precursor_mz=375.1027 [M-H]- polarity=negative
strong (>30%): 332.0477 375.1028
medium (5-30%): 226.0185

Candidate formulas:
C10H19ClF6N4O2 (-0.3 ppm), C24H18F2S (+0.7 ppm), C18H20N2O5S (+1.8 ppm), C19H21FN2OS2 (+5.4 ppm); 137 CHNOPSFCl formulas within 10 ppm
Neutral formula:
C18H20N2O5S
Assign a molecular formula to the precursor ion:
C18H19N2O5S-
Which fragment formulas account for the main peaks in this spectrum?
332.0477 C15H12N2O5S-; 226.0185 C9H8NO4S-
Which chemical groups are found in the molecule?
aniline nitrogen, sulfonamide, carbamate, benzene ring
Structure, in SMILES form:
CC(C)Oc1ccc(NS(=O)(=O)c2ccc(N3CCOC3=O)cc2)cc1
What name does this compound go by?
4-(2-oxo-1,3-oxazolidin-3-yl)-N-[4-(propan-2-yloxy)phenyl]benzene-1-sulfonamide
Which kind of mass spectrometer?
Bruker timsTOF Pro 2
Energy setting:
20 eV
CCS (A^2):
196.7
